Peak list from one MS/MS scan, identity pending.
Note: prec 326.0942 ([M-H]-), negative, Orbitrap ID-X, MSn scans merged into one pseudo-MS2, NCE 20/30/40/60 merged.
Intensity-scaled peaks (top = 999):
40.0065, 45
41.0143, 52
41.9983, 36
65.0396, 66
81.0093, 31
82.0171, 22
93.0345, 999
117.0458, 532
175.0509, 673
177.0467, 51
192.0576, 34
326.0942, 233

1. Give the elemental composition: C17H14FN3O3
2. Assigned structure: O=C(COc1ccccc1)Nc1nnc(Cc2ccc(F)cc2)o1
